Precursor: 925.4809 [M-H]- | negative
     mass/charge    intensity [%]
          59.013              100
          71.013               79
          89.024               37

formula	C47H74O18
rdbe	11
class	Organooxygen compounds
smiles	OC1C(O)C(CO)OC(OC(=O)C2OC(OC3CCC4(C)C(CCC5(C)C4CC=C4C6CC(C)(C)CCC6(C(=O)O)CCC45C)C3(C)C)C(O)C(O)C2OC2OC(CO)C(O)C2O)C1O
name	Chikusetsusaponin-Ib
instrument	Orbitrap ID-X
collision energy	60% (normalized)
